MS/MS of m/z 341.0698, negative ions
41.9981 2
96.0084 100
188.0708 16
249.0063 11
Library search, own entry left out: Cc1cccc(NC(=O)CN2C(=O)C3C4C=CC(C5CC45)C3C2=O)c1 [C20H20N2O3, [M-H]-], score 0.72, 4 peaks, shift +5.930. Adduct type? [M-H]-. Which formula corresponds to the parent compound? C18H15ClN2O3. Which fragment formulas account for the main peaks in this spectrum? 249.0063 C11H6ClN2O3-; 188.0708 C11H10NO2-; 96.0084 C4H2NO2-. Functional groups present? amide; imide; benzene ring; aryl chloride. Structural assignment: O=C(NN1C(=O)C2C3C=CC(C4CC34)C2C1=O)c1ccc(Cl)cc1. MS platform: Orbitrap ID-X. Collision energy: NCE 60%.
